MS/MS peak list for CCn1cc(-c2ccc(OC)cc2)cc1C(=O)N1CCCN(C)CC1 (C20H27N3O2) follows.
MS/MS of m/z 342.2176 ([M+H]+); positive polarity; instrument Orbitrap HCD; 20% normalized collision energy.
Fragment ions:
# Mass,intensity,ion
113.0707,118,C5H9N2O+
141.1020,706,C7H13N2O+
228.1020,999,C14H14NO2+
342.2178,322,C20H28N3O2+
